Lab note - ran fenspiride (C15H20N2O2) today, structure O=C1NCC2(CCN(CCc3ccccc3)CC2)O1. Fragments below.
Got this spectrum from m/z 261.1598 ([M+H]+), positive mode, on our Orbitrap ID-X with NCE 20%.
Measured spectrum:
96.0803:23[C6H10N+] 105.0695:171[C8H9+] 261.1594:999[C15H21N2O2+]
